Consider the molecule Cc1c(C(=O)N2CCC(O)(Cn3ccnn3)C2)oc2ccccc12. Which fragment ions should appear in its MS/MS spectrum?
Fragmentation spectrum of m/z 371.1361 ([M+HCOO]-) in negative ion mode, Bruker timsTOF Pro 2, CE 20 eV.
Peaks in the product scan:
Dominant, over 30%:
242.0830 [C14H12NO3-]
Intermediate, 5 to 30%:
371.1375, 325.1442, 325.1309 [C17H17N4O3-]
Minor, up to 5%:
325.1215
CCS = 187.5
